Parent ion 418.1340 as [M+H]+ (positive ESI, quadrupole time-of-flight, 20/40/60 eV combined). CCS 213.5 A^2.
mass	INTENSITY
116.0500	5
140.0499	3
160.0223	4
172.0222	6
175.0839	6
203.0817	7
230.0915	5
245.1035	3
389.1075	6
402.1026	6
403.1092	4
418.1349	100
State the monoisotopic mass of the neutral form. 417.1259. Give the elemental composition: C22H19N5O2S. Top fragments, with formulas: 389.1075 C21H17N4O2S+, 203.0817 C11H11N2O2+, 172.0222 C10H6NS+. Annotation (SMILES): Cc1noc2nc(C(C)C)cc(C(=O)Nc3ncc(Cc4ccc(C#N)cc4)s3)c12.
